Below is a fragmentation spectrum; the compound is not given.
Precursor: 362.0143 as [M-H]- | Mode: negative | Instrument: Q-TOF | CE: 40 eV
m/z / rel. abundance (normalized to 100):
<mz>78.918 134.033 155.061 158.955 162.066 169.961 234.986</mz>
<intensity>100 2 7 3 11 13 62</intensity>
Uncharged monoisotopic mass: 363.0219. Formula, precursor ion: C15H13BrN3O3-. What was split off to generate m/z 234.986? C5H5NO3. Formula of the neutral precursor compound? C15H14BrN3O3. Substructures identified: carboxylic acid, amide, benzene ring, pyrazole, aryl bromide. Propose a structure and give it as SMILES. Cc1c(C(=O)NC2(C(=O)O)CC2)cnn1-c1cccc(Br)c1.
